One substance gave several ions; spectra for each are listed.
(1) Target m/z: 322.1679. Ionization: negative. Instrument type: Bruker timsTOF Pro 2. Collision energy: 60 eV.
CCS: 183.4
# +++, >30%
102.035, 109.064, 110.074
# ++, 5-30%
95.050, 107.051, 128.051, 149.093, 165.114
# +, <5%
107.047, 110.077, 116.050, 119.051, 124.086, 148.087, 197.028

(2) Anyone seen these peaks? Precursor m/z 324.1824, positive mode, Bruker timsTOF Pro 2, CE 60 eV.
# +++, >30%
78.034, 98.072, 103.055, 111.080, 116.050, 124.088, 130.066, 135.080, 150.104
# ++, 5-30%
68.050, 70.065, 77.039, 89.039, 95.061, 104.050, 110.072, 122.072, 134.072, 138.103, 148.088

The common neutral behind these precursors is 323.1752 from 322.1679 as [M-H]-; 323.1751 from 324.1824 as [M+H]+.
- Give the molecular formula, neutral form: C18H21N5O
- Which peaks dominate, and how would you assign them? from the [M+H]+ precursor, 150.104 C8H12N3+; 130.066 C9H8N+; 124.088 C6H10N3+; 111.080 C7H11O+; 103.055 C8H7+
- Give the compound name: 3-(4-cyanophenyl)-N-{3-ethyl-5H,6H,7H,8H-[1,2,4]triazolo[4,3-a]pyridin-6-yl}propanamide
- Identify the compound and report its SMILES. CCc1nnc2n1CC(NC(=O)CCc1ccc(C#N)cc1)CC2
